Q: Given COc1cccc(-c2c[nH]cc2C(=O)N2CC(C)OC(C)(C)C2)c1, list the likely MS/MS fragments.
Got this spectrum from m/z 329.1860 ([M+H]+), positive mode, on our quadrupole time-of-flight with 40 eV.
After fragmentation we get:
intense: 200.0711 [C12H10NO2+]
moderate: 172.0761 [C11H10NO+]	185.0476 [C11H7NO2+]
faint: 112.1125 [C7H14N+]	130.1230 [C7H16NO+]	145.0649	157.0523 [C10H7NO+]
